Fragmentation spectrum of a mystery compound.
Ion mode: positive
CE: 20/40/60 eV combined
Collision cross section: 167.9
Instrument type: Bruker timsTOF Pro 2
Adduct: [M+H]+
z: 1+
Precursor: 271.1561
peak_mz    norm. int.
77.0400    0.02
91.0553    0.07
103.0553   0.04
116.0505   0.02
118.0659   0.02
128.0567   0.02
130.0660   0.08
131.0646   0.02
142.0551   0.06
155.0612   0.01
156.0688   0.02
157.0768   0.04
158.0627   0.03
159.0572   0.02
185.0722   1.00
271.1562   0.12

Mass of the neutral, [M+H]+ basis: 271.1561 - 1.0073 = 270.1488 Da
16 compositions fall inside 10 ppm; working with C15H18N4O (+2.8 ppm; RDBE 9).
Proposed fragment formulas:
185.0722 C11H9N2O+, loss of C4H10N2
157.0768 C10H9N2+, loss of C5H10N2O
142.0551 C9H6N2+, loss of C6H13N2O
91.0553 C7H7+, loss of C8H12N4O
The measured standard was (3R)-1-[1-(2-methylphenyl)-1H-pyrazole-4-carbonyl]pyrrolidin-3-amine (C15H18N4O), SMILES O=C(c1cnn(-c2ccccc2C)c1)N1CCC(N)C1.
